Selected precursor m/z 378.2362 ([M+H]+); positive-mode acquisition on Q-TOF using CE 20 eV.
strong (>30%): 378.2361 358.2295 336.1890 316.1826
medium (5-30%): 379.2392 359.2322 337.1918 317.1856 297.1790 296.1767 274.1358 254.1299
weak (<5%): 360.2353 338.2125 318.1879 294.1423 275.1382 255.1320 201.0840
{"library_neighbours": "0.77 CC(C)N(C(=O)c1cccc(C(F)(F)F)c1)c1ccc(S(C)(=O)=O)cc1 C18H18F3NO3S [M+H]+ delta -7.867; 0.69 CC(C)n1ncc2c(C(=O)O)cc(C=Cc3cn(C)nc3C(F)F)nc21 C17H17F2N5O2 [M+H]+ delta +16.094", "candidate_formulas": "C21H29F2N3O (+2.8 ppm), C15H31N5O6 (+3.9 ppm), C13H28F5N7 (-9.8 ppm); 30 CHNOPSFCl formulas within 10 ppm", "formula": "C21H29F2N3O", "precursor_ion": "C21H30F2N3O+", "fragments": "358.2295 C21H29FN3O+, 336.1890 C18H24F2N3O+, 316.1826 C18H23FN3O+, 296.1767 C18H22N3O+, 294.1423 C15H18F2N3O+, 274.1358 C15H17FN3O+", "smiles": "CC(C)Cn1cc(C(F)F)c(C(=O)Nc2c(C(C)C)cccc2C(C)C)n1"}
